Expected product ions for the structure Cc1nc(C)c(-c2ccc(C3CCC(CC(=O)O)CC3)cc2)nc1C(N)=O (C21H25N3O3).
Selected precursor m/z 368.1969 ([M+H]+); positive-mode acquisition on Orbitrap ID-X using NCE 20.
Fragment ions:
abundant, >30%: 368.1970 [C21H26N3O3+]. less abundant, 5-30%: 341.1859. low abundance, <5%: 323.1759 [C20H23N2O2+] / 351.1700 [C21H23N2O3+].
